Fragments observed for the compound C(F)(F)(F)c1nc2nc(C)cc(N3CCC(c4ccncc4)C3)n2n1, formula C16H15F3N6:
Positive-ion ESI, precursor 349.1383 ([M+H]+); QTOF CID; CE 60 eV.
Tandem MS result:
230.0655:100[C8H7F3N5+] 117.0578:77 130.0655:63[C9H8N+] 177.0388:44 210.0594:34[C8H6F2N5+] 108.0564:19 120.0561:18 156.0376:18 129.0261:14 103.0547:13[C8H7+] 115.0107:12 79.0296:12 104.0503:11[C7H6N+] 67.0297:9 120.0810:8[C8H10N+] 77.0386:7[C6H5+] 132.0805:7[C9H10N+] 102.0153:7 78.0342:7[C5H4N+] 90.0469:6
Collision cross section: 182.1
